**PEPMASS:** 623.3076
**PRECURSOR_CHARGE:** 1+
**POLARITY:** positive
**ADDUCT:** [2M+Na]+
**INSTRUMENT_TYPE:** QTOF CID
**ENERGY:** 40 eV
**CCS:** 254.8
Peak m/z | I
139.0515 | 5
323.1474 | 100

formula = C16H20N4O2
groups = amide, benzene ring
smiles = CC(OCC1CC1)C(=O)Nc1cccc(-c2nncn2C)c1
